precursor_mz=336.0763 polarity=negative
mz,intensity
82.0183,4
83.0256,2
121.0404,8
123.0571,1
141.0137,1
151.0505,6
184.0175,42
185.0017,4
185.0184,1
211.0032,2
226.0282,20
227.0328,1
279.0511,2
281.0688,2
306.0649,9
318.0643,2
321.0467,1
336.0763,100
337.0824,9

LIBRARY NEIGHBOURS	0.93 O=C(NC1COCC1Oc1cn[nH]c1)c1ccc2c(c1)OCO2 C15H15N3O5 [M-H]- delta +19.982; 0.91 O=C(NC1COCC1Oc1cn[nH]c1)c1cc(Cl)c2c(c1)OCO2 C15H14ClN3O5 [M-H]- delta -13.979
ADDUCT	[M-H]-
NEUTRAL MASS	337.0829
CANDIDATE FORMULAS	C7H18Cl2FN7O3 (+1.1 ppm), C15H16ClN3O4 (+1.9 ppm), C11H9F2N9O2 (-3.4 ppm), C10H14ClF2N7O2 (-8.8 ppm); 84 CHNOPSFCl formulas within 10 ppm
FORMULA	C15H16ClN3O4
RDBE	9
GROUPS	amide; methoxy; benzene ring; pyrazole; aryl chloride
NAME	3-chloro-4-methoxy-N-[(3S,4S)-4-(1H-pyrazol-4-yloxy)oxolan-3-yl]benzamide
SMILES	c1c(C(=O)NC2COCC2Oc2cn[nH]c2)ccc(OC)c1Cl
INSTRUMENT	Bruker timsTOF Pro 2
COLLISION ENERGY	20 eV
CCS	179.2
